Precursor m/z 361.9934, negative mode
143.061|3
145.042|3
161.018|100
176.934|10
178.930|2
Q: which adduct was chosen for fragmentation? [M-H]-
Formulas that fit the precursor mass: C19H4ClF2N3O (-1.2 ppm), C16H11Cl2N3OS (+1.9 ppm), C15H11ClN3O2PS (+2.4 ppm), C13H7FN5O3PS (+4.3 ppm), C15H8F2N3O2PS (-10.0 ppm); 136 CHNOPSFCl formulas within 10 ppm
Which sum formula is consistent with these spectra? C16H11Cl2N3OS
Elemental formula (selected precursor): C16H10Cl2N3OS-
Structural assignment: O=C(CSc1ncnc2ccccc12)Nc1c(Cl)cccc1Cl
Which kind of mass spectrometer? Bruker timsTOF Pro 2
Energy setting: 40 eV
CCS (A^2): 183.9
